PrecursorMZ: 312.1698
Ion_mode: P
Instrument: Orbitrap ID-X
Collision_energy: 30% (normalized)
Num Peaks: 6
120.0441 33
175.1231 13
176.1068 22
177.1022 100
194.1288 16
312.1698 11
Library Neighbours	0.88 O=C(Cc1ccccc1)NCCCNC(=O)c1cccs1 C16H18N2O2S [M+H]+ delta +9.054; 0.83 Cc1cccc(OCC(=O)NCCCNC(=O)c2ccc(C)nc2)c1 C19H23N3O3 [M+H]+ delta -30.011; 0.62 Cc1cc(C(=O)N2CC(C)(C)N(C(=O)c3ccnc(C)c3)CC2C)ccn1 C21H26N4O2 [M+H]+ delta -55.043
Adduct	[M+H]+
Candidate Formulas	C18H21N3O2 (-2.7 ppm), C9H23FN7O2P (-3.1 ppm), C11H21N9S (-4.9 ppm); 13 CHNOPSFCl formulas within 5 ppm
Formula	C18H21N3O2
Fragments	194.1288 C10H16N3O+; 177.1022 C10H13N2O+; 176.1068 C11H14NO+; 175.1231 C11H15N2+; 120.0441 C7H6NO+
Smiles	C(CCNC(=O)c1ccc(C)nc1)NC(=O)Cc1ccccc1
